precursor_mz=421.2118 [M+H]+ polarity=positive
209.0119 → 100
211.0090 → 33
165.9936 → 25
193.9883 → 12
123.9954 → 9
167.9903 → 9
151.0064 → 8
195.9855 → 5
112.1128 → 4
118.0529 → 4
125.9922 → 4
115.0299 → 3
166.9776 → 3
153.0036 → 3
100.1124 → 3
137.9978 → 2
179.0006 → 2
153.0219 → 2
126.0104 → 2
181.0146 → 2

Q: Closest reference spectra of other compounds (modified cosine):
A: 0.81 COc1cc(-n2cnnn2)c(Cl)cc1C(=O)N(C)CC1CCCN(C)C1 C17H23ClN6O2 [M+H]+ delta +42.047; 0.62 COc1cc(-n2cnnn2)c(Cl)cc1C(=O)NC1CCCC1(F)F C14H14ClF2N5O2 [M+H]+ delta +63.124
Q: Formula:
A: C20H29ClN6O2
Q: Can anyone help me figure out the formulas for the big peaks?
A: 112.1128 C7H14N+
Q: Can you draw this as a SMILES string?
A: COc1cc(-n2cnnn2)c(Cl)cc1C(=O)NCC(C(C)C)N1CCC(C)CC1
Q: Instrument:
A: Bruker timsTOF Pro 2
Q: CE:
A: 60 eV
Q: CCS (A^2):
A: 210.2
